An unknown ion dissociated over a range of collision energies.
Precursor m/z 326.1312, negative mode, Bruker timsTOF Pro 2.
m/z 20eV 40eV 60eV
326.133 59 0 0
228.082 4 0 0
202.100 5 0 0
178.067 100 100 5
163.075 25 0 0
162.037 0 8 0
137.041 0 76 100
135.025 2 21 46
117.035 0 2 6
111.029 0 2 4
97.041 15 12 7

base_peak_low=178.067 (C10H9FNO-); base_peak_high=137.041 (C8H6FO-)
Q: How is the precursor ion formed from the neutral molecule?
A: [M-H]-
Q: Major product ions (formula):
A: 178.067 C10H9FNO-; 137.041 C8H6FO-; 135.025 C8H4FO-; 97.041 C4H5N2O-
Q: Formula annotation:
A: C18H18FN3O2
Q: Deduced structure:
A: C#CCCC1(CCC(=O)NC(C)c2cc3cc(F)ccc3o2)N=N1
